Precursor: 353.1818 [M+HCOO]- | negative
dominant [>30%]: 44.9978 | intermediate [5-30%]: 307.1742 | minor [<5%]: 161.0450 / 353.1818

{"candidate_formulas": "C14H28O7 (+0.3 ppm), C10H25ClN8O (-1.3 ppm), C15H32O2S2 (-2.5 ppm), C13H26F2N4S (-3.3 ppm), C13H23F3N4O (+3.9 ppm); 10 CHNOPSFCl formulas within 5 ppm", "formula": "C14H28O7", "class": "Fatty Acyls / Fatty acyl glycosides", "smiles": "C1(OCCC(O)CCC(C)C)OC(CO)C(O)C(O)C1O", "instrument": "Orbitrap ID-X", "collision_energy": "20% (normalized)"}
